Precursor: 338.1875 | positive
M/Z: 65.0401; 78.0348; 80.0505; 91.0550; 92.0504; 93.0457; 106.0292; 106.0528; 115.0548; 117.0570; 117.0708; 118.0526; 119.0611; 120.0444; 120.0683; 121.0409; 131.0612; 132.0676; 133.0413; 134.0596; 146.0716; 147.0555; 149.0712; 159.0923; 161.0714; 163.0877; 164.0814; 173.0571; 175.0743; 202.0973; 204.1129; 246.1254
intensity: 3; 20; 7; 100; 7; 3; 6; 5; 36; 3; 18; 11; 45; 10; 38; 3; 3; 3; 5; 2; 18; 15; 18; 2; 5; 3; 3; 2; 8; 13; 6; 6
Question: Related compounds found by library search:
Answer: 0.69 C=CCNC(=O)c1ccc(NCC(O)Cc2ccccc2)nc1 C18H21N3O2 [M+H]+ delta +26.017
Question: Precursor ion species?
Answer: [M+H]+
Question: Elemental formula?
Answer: C20H23N3O2
Question: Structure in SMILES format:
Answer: C=CCNC(=O)c1ccc(N2CCOC(Cc3ccccc3)C2)nc1
Question: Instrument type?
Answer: Bruker timsTOF Pro 2
Question: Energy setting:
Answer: 60 eV
Question: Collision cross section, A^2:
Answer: 185.8
